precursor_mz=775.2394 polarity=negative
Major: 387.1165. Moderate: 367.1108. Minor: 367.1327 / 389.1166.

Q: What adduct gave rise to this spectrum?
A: [2M-H]-
Q: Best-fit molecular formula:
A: C20H18F2N2O4
Q: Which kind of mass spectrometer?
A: Bruker timsTOF Pro 2
Q: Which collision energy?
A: 40 eV
Q: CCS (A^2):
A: 260.1
